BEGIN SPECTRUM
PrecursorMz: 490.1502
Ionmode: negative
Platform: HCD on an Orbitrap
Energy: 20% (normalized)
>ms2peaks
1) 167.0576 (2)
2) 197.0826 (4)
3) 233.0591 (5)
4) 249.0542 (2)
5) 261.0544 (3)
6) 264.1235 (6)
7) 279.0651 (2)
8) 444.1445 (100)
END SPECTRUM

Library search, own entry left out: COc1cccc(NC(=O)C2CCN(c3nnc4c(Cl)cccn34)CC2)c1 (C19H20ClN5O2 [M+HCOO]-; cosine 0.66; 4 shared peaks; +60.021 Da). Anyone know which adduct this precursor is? [M+HCOO]-. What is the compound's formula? C21H24ClN5O4. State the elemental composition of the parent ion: C22H25ClN5O6-. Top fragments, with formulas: 444.1445 C21H23ClN5O4-. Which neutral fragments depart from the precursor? CH2O2 (formic acid from the adduct) to 444.1445. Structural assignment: COc1cc(NC(=O)C2CCCN(c3nnc4ccc(Cl)cn34)C2)cc(OC)c1OC. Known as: 1-{6-CHLORO-[1,2,4]TRIAZOLO[4,3-A]PYRIDIN-3-YL}-N-(3,4,5-TRIMETHOXYPHENYL)PIPERIDINE-3-CARBOXAMIDE.
